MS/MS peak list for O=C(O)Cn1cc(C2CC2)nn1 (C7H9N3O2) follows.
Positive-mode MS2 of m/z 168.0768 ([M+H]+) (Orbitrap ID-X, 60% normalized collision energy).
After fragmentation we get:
intense (above 30% of base peak)	53.038,55.054,58.028,65.038,67.041,68.049,80.049,94.065
